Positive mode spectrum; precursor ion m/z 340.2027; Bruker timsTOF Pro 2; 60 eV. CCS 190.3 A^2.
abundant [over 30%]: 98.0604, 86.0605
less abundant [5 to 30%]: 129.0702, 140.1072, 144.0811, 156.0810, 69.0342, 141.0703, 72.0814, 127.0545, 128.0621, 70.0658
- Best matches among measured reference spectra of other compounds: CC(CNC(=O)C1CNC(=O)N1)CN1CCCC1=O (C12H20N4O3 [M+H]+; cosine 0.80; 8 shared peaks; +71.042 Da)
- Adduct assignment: [M+H]+
- Neutral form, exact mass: 339.1947
- Formula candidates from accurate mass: C20H25N3O2 (+2.2 ppm), C10H23F2N9O2 (+3.4 ppm), C13H30N3O5P (+9.2 ppm); 29 CHNOPSFCl formulas within 10 ppm
- Formula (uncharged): C20H25N3O2
- Which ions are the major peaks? 156.0810 C11H10N+, 144.0811 C10H10N+, 140.1072 C8H14NO+, 129.0702 C10H9+, 98.0604 C5H8NO+, 86.0605 C4H8NO+, 72.0814 C4H10N+, 69.0342 C4H5O+
- Propose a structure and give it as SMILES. C(=O)(CNC(=O)C1CCNC1C(C)C)Nc1cccc2ccccc12
